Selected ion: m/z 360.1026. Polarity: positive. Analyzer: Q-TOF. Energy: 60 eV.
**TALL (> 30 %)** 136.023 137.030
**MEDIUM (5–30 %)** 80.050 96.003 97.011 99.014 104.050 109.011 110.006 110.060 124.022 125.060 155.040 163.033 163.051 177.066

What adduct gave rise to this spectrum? [M+H]+. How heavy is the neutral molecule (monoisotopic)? 359.0940. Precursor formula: C17H18N3O4S+. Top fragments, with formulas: 177.066 C9H9N2O2+; 137.030 C7H7NS+; 136.023 C7H6NS+; 124.022 C6H6NS+; 110.006 C5H4NS+. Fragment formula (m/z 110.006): C5H4NS+. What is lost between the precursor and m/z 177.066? C8H9NO2S. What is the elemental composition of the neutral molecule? C17H17N3O4S. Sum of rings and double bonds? 11. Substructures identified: methoxy, benzene ring, thiazole. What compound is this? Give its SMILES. COc1ccc(-c2noc(-c3cnc(C4CCCO4)s3)n2)cc1OC.
